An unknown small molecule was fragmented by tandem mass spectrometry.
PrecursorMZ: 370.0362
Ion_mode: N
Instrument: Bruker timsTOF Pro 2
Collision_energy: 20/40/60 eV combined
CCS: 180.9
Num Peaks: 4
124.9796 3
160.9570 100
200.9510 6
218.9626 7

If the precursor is [M-H]-, then M = 370.0362 + 1.0073 = 371.0435 Da.
Taking C15H15Cl2N3O4 from the 154 candidates at 10 ppm (-1.3 ppm error, RDBE 9).
Top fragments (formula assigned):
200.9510 C8H3Cl2O2-, loss of C7H11N3O2
160.9570 C6H3Cl2O-, loss of C9H11N3O3
124.9796 C6H2ClO-, loss of C9H12ClN3O3
Assign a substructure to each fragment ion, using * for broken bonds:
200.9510 *C(=O)COc1cc(Cl)ccc1Cl
160.9570 *Oc1cc(Cl)ccc1Cl
What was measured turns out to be Cc1noc(C2COCCN2C(=O)COc2cc(Cl)ccc2Cl)n1, i.e. C15H15Cl2N3O4.
